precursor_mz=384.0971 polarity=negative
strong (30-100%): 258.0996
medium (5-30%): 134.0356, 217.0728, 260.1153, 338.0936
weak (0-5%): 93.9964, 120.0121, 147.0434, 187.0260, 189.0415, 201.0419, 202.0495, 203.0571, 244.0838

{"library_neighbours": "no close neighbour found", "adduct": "[M+HCOO]-", "neutral_mass": "339.1001", "candidate_formulas": "C15H18ClN3O4 (+0.9 ppm), C11H16F3N5O2S (+3.6 ppm), C13H17N5O4S (-3.6 ppm), C10H18ClF4N3O3 (+4.8 ppm); 36 CHNOPSFCl formulas within 5 ppm", "formula": "C13H17N5O4S", "smiles": "CC1CN(C(=O)c2cnc3[nH]c(=O)[nH]c3c2)CCN1S(C)(=O)=O", "instrument": "Orbitrap ID-X", "collision_energy": "NCE 60%"}
